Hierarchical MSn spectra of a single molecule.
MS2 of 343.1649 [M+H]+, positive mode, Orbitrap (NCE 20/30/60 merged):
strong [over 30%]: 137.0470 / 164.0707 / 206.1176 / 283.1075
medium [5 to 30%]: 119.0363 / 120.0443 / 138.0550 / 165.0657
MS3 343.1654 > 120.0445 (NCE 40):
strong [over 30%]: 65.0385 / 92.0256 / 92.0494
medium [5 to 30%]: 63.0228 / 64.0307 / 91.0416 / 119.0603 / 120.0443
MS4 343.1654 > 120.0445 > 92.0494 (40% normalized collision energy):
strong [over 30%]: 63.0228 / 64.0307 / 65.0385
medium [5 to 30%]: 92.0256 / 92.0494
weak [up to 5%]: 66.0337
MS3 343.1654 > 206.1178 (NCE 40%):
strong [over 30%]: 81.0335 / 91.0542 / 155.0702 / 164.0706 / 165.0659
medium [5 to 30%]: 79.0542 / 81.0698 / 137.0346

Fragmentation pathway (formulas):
C19H23N2O4+ -(C12H17NO3)-> C7H6NO+ -(CO)-> C6H6N+
C19H23N2O4+ -(C7H7NO2)-> C12H16NO2+
Which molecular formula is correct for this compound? C19H22N2O4
Top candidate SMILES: CCOc1cc(C=NNc2ccccc2C(=O)O)ccc1OC(C)C
